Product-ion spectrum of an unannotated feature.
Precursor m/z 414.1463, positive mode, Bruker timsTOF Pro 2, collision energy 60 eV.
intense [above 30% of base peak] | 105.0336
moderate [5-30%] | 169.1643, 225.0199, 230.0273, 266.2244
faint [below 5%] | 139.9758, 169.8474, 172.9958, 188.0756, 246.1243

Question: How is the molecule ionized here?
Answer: [M+Na]+
Question: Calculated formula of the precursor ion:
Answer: C19H25N3NaO4S+
Question: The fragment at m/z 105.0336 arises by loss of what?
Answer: C12H20N3NaO3S
Question: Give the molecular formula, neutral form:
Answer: C19H25N3O4S
Question: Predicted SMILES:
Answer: CC(C)c1cc(CNS(=O)(=O)C2CCCN(C(=O)c3ccccc3)C2)on1
